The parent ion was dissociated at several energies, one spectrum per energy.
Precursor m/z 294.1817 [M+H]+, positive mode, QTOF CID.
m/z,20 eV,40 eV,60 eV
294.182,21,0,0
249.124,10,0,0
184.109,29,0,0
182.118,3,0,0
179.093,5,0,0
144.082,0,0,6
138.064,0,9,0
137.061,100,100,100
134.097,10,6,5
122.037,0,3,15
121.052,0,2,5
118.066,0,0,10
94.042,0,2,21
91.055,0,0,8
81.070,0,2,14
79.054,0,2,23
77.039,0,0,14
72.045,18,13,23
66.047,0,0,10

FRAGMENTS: 184.109 C8H14N3O2+, 137.061 C8H9O2+, 81.070 C6H9+, 79.054 C6H7+, 77.039 C6H5+, 72.045 C3H6NO+
FORMULA: C15H23N3O3
SMILES: CCc1cc(C)c(C(=O)N2CCN(C(=O)N(C)C)CC2)o1
